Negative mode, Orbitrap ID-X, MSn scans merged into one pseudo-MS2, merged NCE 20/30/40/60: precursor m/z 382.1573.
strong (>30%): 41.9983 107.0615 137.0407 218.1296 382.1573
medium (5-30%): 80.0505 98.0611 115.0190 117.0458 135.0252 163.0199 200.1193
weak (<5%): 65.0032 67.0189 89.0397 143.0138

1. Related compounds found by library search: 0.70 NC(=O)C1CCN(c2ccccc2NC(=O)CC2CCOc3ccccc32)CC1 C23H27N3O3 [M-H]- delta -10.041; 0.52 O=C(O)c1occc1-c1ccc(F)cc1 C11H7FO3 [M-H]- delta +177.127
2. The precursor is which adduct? [M-H]-
3. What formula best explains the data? C21H22FN3O3
4. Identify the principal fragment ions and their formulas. 218.1296 C12H16N3O-, 200.1193 C12H14N3-, 137.0407 C8H6FO-, 135.0252 C8H4FO-, 107.0615 C6H7N2-, 98.0611 C5H8NO-, 80.0505 C5H6N-, 41.9983 CNO-
5. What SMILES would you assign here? NC(=O)C1CCN(c2ccccc2NC(=O)C2Cc3cc(F)ccc3O2)CC1
